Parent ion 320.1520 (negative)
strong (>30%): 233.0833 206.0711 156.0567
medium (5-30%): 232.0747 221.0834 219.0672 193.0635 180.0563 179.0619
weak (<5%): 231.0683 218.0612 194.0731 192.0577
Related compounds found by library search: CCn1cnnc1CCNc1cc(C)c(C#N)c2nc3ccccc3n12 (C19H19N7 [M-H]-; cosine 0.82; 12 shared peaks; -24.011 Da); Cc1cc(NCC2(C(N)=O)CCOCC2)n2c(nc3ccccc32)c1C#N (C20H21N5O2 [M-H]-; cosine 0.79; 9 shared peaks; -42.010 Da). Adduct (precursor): [M-H]-. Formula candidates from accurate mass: C18H19N5O (+1.0 ppm), C7H22ClF2N9O (-3.5 ppm), C17H23NO5 (+5.1 ppm), C14H27NO5S (-5.3 ppm), C15H29ClNO2P (-9.9 ppm); 28 CHNOPSFCl formulas within 10 ppm. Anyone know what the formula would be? C18H19N5O. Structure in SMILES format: Cc1cc(NCC(C)(C)C(N)=O)n2c(nc3ccccc32)c1C#N. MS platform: Bruker timsTOF Pro 2. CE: 60 eV. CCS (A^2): 180.7.
